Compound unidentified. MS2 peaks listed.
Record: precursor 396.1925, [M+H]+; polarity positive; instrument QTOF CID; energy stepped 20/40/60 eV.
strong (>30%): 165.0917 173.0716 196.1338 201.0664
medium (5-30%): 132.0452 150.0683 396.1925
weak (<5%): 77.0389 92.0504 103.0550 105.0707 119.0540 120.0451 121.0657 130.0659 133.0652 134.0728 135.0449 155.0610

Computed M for [M+H]+: 396.1925 - 1.0073 = 395.1852
Within 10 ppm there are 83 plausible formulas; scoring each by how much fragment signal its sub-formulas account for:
C15H25N9O2S +0.1 ppm, 100%
C19H26FN3O5 -1.1 ppm, 100%
C22H25N3O4 +1.8 ppm, 100%
C17H26ClN7O2 +4.0 ppm, 100%
Tie-break: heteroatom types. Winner C22H25N3O4 (+1.8 ppm, RDBE 12); runner-up C15H25N9O2S needs more element kinds.
Taking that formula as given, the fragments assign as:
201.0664 C11H9N2O2+, loss of C11H17NO2
196.1338 C11H18NO2+, loss of C11H8N2O2
173.0716 C10H9N2O+, loss of C12H17NO3
165.0917 C10H13O2+, loss of C12H13N3O2
130.0659 C9H8N+, loss of C13H18N2O4
Structural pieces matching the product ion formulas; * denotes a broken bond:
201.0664 *C(=O)CCc1nc2ccccc2c(=O)[nH]1
196.1338 *N(C)CCc1ccc(OC)c(OC)c1
173.0716 *CCc1nc2ccccc2c(=O)[nH]1
165.0917 *CCc1ccc(OC)c(OC)c1
Solution: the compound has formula C22H25N3O4 and SMILES c1ccc2c(=O)[nH]c(CCC(=O)N(C)CCc3ccc(OC)c(OC)c3)nc2c1.
